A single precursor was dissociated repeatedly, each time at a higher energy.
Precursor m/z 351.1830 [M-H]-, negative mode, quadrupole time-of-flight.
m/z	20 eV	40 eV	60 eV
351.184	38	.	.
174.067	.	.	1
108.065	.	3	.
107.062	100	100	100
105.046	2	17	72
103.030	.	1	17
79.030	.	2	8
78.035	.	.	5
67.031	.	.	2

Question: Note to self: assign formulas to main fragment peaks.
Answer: 107.062 C6H7N2-; 105.046 C6H5N2-; 103.030 C6H3N2-
Question: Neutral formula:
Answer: C20H24N4O2
Question: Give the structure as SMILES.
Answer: Cc1ccc(C(=O)N2CCC(NC(=O)C(C)c3cncnc3)CC2)cc1
Question: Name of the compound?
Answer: N-[1-(4-methylbenzoyl)piperidin-4-yl]-2-(pyrimidin-5-yl)propanamide
